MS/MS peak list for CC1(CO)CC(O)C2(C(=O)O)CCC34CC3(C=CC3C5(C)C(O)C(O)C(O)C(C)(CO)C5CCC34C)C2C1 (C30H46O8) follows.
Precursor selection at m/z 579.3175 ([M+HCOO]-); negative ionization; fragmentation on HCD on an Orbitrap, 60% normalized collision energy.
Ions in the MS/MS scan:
59.0135:999[C2H3O2-] 83.0500:803[C5H7O-] 87.0448:810[C4H7O2-] 323.2362:409[C23H31O-] 391.2620:537[C27H35O2-] 409.2733:573[C27H37O3-] 485.2887:978[C29H41O6-]
